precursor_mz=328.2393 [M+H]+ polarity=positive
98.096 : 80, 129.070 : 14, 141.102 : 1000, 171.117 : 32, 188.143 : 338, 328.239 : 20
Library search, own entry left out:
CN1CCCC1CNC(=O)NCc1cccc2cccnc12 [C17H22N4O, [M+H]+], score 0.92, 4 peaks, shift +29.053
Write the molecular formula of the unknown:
C20H29N3O
SMILES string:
CN1CCCC(NC(=O)N2C3CCC2CC(c2ccccc2)C3)C1
MS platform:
Orbitrap ID-X
Energy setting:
NCE 30
